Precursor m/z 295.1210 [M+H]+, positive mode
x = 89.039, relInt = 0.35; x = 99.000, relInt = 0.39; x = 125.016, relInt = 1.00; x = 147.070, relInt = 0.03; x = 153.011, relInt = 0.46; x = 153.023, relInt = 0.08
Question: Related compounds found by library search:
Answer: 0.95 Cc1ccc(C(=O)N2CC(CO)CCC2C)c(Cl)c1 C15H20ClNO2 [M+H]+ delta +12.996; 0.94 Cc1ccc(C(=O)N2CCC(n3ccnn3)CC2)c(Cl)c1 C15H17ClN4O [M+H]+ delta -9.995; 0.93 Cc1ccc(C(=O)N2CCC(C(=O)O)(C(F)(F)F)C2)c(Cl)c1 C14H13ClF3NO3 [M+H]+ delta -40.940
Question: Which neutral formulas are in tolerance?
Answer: C15H19ClN2O2 (+0.7 ppm), C8H16ClFN8O (+6.0 ppm), C16H22OS2 (+8.6 ppm); 32 CHNOPSFCl formulas within 10 ppm
Question: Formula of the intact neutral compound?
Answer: C15H19ClN2O2
Question: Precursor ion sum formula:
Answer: C15H20ClN2O2+
Question: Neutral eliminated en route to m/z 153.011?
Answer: C7H14N2O
Question: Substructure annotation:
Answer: amide; benzene ring; piperidine; aryl chloride
Question: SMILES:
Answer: Cc1ccc(C(=O)N2CCCC(CC(N)=O)C2)c(Cl)c1
Question: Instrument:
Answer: Bruker timsTOF Pro 2
Question: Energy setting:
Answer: 60 eV
Question: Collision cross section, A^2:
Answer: 164.0
